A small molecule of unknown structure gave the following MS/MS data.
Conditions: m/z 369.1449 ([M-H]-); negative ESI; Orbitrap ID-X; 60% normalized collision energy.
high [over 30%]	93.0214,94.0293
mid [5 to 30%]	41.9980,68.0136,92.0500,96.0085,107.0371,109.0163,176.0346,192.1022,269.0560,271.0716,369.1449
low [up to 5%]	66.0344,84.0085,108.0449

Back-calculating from [M-H]-, 369.1449 + 1.0073 yields a neutral mass of 370.1522 Da.
Candidates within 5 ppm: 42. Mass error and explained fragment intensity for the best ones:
C15H23ClN6O3 +0.4 ppm, 100%
C18H24F2N2O2S -1.3 ppm, 100%
C20H22N2O5 -1.9 ppm, 100%
C13H19FN8O4 +2.3 ppm, 100%
C13H22N8O3S -3.7 ppm, 100%
Result: C20H22N2O5 (-1.9 ppm, RDBE 11). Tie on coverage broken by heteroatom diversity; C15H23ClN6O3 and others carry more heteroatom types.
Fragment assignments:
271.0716 C14H11N2O4-, loss of C6H10O
107.0371 C6H5NO-, loss of C14H16NO4
94.0293 C5H4NO-, loss of C15H17NO4
93.0214 C5H3NO-, loss of C15H18NO4
41.9980 CNO-, loss of C19H21NO4; cyanate
Substructure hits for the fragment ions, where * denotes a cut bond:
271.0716 *Oc1cc(C(=O)Nc2ccc(C(=O)OC)cc2)ccn1
107.0371 *COc1cc(*)ccn1
94.0293 *Oc1cc(*)ccn1
93.0214 *Oc1cc(*)ccn1
Output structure COC(=O)c1ccc(NC(=O)c2ccnc(OCC3CCOCC3)c2)cc1, formula C20H22N2O5.
